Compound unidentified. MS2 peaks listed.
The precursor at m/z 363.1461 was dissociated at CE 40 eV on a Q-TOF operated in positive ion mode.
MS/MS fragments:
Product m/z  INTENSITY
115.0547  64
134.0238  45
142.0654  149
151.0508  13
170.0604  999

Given [M+H]+, one obtains M = 363.1461 - 1.0073 = 362.1388 Da.
10 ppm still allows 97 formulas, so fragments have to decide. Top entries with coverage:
C17H19FN4O4 -0.6 ppm, 100%
C13H18N10OS +0.7 ppm, 100%
C18H23N2O4P -2.0 ppm, 100%
C19H23ClN2O3 -2.5 ppm, 100%
C20H18N4O3 +2.6 ppm, 100%
Candidate C20H18N4O3 preferred (+2.6 ppm, RDBE 14); candidates such as C17H19FN4O4 achieve the same coverage only with more heteroatom kinds.
So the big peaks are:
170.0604 C11H8NO+, loss of C9H11N3O2
142.0654 C10H8N+, loss of C10H11N3O3
134.0238 C7H4NO2+, loss of C13H15N3O
The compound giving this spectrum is 5-[2-(2-methylquinoline-8-carbonyl)-2-azabicyclo[2.1.1]hexan-5-yl]-1,3-oxazole-4-carboxamide, C20H18N4O3, SMILES Cc1ccc2cccc(C(=O)N3CC4CC3C4c3ocnc3C(N)=O)c2n1.
